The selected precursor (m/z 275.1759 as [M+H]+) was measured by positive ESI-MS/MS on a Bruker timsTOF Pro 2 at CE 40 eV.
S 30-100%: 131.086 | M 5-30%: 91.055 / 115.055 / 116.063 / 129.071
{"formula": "C16H22N2O2", "smiles": "CC1OCCN(Cc2ccc3c(c2)CCC3)C1C(N)=O"}
